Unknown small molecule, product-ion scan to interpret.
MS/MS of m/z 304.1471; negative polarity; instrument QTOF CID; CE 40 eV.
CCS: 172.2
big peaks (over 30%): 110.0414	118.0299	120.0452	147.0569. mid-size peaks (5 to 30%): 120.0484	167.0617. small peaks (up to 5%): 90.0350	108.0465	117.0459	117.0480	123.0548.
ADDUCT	[M-H]-
FORMULA	C16H20FN3O2
SMILES	CCC(NCC(=O)Nc1ccccc1F)c1c(C)noc1C
